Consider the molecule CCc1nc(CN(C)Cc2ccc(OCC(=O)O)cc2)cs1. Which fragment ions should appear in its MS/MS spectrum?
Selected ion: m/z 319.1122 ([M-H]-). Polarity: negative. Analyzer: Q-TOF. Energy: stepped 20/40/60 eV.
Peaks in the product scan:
<pre>
77.0397; 23 (C6H5-),
105.0348; 67 (C7H5O-),
106.0423; 35 (C7H6O-),
107.0507; 70 (C7H7O-),
112.0226; 59 (C5H6NS-),
261.1070; 999 (C14H17N2OS-),
275.1223; 30 (C15H19N2OS-),
319.1127; 191 (C16H19N2O3S-)
</pre>
Ion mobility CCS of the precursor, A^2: 177.4
